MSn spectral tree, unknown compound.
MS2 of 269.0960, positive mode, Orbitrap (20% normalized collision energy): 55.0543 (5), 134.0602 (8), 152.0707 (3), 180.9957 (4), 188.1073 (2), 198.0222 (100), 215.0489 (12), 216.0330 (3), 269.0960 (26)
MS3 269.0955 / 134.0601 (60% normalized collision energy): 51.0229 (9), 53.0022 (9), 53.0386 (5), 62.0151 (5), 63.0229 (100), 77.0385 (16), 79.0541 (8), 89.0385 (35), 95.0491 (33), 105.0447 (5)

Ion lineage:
C12H17N2O3S+, minus C4H9NO2S gives C8H8NO+
{"adduct": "[M+H]+", "formula": "C12H16N2O3S", "smiles": "Cc1ccc(S(N)(=O)=O)c(C(=O)NCC2CC2)c1"}
